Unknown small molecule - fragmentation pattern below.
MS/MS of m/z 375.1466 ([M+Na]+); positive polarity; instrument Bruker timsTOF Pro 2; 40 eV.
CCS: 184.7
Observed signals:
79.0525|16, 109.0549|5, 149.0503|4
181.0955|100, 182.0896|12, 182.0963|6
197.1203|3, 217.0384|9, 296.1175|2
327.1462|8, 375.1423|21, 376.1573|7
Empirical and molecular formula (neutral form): C16H24N4O3S
Which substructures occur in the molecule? methoxy; urea; carbamate; thiazole
Output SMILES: COC(=O)N1CCCN(C(=O)Nc2nc3c(s2)CCCCC3)CC1
What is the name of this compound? methyl 4-({4H,5H,6H,7H,8H-cyclohepta[d][1,3]thiazol-2-yl}carbamoyl)-1,4-diazepane-1-carboxylate
